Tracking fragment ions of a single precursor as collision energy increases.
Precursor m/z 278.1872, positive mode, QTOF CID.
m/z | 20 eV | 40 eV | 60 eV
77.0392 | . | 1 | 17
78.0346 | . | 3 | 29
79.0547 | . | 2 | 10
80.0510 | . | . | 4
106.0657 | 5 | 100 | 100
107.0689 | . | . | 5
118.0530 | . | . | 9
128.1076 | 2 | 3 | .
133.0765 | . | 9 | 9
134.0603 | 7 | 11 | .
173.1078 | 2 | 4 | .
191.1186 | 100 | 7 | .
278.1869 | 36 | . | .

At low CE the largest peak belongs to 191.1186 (C11H15N2O+); by high CE, 106.0657 (C7H8N+) is largest.
Selected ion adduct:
[M+H]+
Fragment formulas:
191.1186 C11H15N2O+; 134.0603 C8H8NO+; 106.0657 C7H8N+; 78.0346 C5H4N+; 77.0392 C6H5+
Give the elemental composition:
C15H23N3O2
Proposed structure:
c1ccc(CC)c(C(=O)NCC(C)N2CCOCC2)n1
